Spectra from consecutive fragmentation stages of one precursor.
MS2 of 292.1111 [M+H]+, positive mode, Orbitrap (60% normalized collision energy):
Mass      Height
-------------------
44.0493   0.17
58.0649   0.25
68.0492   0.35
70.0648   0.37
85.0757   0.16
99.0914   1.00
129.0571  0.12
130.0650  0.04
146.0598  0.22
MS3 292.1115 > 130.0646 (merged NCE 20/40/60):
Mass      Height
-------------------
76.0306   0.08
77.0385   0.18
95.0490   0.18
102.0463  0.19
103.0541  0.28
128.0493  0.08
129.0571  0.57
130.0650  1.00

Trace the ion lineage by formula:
C14H18N3O2S+ -(C5H10N2O2S)-> C9H8N+
1. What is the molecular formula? C14H17N3O2S
2. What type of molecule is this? Organoheterocyclic compounds > Isoquinolines and derivatives
3. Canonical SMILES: O=S(=O)(c1cccc2cnccc12)N1CCCNCC1
4. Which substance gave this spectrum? Fasudil
